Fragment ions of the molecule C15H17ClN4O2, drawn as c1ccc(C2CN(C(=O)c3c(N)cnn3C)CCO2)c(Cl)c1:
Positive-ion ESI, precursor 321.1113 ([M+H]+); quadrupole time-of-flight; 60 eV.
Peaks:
69.046	484
70.030	358
91.055	483
101.039	420
102.047	353
103.054	286
117.058	251
118.066	353
124.051	999
125.016	889
130.065	538
137.016	420
Ion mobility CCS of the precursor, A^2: 171.9
